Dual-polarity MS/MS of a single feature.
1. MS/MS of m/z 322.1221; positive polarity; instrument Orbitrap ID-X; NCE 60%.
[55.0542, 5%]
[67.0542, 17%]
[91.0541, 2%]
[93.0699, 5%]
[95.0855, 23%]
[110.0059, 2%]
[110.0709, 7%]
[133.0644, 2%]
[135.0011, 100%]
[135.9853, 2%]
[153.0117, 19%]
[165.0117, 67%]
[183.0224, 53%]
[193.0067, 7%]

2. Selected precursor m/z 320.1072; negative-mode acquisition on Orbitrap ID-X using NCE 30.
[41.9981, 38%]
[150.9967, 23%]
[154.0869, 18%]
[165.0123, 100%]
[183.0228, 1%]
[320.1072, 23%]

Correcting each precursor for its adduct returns 321.1148 from 322.1221 as [M+H]+; 321.1145 from 320.1072 as [M-H]-.
Formula	C15H19N3O3S
Fragments	from the [M-H]- precursor, 165.0123 C7H5N2OS-, 154.0869 C8H12NO2-, 150.9967 C6H3N2OS-, 41.9981 CNO-
Smiles	O=C(Cn1cnc2sccc2c1=O)NCC1(O)CCCCC1
